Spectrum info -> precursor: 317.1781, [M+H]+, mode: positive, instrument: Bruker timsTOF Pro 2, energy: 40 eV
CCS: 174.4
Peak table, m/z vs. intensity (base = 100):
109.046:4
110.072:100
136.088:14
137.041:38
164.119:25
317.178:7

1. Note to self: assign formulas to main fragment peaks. 137.041 C8H6FO+, 109.046 C7H6F+
2. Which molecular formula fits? C17H21FN4O
3. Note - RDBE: 9
4. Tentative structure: Fc1c(C)cccc1C(=O)NC1CCN(c2nccn2C)CC1
